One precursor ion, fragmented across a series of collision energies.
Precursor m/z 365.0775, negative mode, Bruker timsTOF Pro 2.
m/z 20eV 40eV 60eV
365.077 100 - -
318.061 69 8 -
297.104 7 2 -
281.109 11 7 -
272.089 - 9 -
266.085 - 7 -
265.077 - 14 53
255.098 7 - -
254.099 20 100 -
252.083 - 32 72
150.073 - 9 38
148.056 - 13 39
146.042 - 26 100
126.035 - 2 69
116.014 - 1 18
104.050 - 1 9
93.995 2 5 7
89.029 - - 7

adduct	[M-H]-
fragments	318.061 C16H13FNO3S-, 254.099 C16H13FNO-, 252.083 C16H11FNO-, 148.056 C9H7FN-, 116.014 C7H2NO-
formula	C17H16F2N2O3S
smiles	CNS(=O)(=O)c1cc(C(=O)N2CCCc3cc(F)ccc32)ccc1F
